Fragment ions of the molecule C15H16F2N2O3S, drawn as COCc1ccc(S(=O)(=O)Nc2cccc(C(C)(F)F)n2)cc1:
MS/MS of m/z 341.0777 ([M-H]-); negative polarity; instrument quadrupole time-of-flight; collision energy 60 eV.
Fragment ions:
LARGE, above 30% of base peak | 91.0307, 117.0458, 205.0772, 206.0850
MEDIUM, 5-30% | 115.0299, 116.0375, 121.0294, 121.0658, 137.0531, 180.0691, 185.0270, 204.0693, 211.0874, 270.0468, 301.0652
